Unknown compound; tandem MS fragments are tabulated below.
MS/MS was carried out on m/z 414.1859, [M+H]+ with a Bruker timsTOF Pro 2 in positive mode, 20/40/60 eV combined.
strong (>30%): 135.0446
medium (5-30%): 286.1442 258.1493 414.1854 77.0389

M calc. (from [M+H]+): 414.1859 - 1.0073 = 413.1786 Da
Mass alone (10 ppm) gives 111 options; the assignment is C22H27N3O3S, error +3.2 ppm, RDBE 11.
Taking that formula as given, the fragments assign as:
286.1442 C17H20NO3+, loss of C5H8N2S
258.1493 C16H20NO2+, loss of C6H8N2OS
135.0446 C8H7O2+, loss of C14H21N3OS; methylenedioxybenzyl or methoxybenzoyl
77.0389 C6H5+, loss of C16H23N3O3S; phenyl
Confirmed: COc1ccccc1C(=O)N1C(C(=O)Nc2nc(C)c(C)s2)CC2CCCCC21 (C22H27N3O3S).
